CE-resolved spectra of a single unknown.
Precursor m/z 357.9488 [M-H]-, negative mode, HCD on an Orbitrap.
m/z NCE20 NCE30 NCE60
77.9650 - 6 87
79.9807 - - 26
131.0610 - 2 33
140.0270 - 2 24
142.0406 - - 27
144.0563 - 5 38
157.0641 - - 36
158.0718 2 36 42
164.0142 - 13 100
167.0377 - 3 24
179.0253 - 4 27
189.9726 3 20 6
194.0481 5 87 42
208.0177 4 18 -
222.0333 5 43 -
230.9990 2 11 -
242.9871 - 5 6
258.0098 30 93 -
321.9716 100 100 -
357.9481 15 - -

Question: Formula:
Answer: C9H11Cl2N3O4S2
Question: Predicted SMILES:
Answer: CN1C(CCl)Nc2cc(Cl)c(S(N)(=O)=O)cc2S1(=O)=O
Question: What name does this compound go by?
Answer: methyclothiazide
